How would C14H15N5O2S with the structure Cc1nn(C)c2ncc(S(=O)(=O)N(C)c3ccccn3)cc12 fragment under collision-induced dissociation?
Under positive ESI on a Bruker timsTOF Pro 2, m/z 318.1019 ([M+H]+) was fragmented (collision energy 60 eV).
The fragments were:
78.0347[225] "C5H4N+";79.0425[999] "C5H5N+";80.0502[515] "C5H6N+";92.0499[70] "C6H6N+";93.0452[31] "C5H5N2+";105.0452[89] "C6H5N2+";107.0609[437] "C6H7N2+";118.0403[26];118.0531[24];119.0482[23];119.0609[103];120.0555[28];130.0407[48] "C7H4N3+";131.0481[40];134.0721[51] "C7H8N3+";146.0719[163] "C8H8N3+"
CCS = 172.4
